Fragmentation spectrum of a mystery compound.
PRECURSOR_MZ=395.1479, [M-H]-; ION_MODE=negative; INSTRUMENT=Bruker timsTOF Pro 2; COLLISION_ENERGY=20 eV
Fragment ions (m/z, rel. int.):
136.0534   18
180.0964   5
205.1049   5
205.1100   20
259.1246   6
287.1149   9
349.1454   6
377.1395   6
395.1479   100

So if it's [M-H]-, the molecule itself is 395.1479 + 1.0073 = 396.1552 Da.
Only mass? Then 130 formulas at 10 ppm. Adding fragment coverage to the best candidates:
C16H21FN6O5 -1.4 ppm, 100%
C19H20N6O4 +1.4 ppm, 100%
C11H21F5N6O4 +1.8 ppm, 100%
C17H25N4O5P -2.7 ppm, 100%
C11H24N8O6S +3.1 ppm, 100%
Candidate C19H20N6O4 preferred (+1.4 ppm, RDBE 13); candidates such as C16H21FN6O5 achieve the same coverage only with more heteroatom kinds.
Explaining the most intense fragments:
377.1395 C19H17N6O3-, loss of water (H2O)
349.1454 C18H17N6O2-, loss of CH2O2
205.1100 C10H13N4O-, loss of C9H6N2O3
136.0534 C6H6N3O-, loss of C13H13N3O3
Candidate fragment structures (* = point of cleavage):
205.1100 *N1CCN(c2ncccc2C(N)=O)CC1
136.0534 *N(*)c1ncccc1C(N)=O
The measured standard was 2-(4-{3-[3-(furan-3-yl)-1,2,4-oxadiazol-5-yl]propanoyl}piperazin-1-yl)pyridine-3-carboxamide (C19H20N6O4), SMILES NC(=O)c1cccnc1N1CCN(C(=O)CCc2nc(-c3ccoc3)no2)CC1.
